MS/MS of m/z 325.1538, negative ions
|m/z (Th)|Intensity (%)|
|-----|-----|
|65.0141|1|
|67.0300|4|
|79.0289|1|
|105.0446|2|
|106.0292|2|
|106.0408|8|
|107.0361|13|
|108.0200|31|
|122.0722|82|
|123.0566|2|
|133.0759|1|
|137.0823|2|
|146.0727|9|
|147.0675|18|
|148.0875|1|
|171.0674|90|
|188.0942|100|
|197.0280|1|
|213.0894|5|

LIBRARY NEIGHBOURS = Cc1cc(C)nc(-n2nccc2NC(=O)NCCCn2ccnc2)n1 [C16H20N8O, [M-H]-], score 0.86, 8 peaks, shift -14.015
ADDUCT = [M-H]-
FORMULA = C15H18N8O
NAME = 3-[1-(4,6-dimethylpyrimidin-2-yl)-1H-pyrazol-5-yl]-1-[2-(1H-pyrazol-1-yl)ethyl]urea
SMILES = c1cnn(CCNC(=O)Nc2ccnn2-c2nc(C)cc(C)n2)c1
INSTRUMENT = Bruker timsTOF Pro 2
COLLISION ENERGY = 40 eV
CCS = 180.7
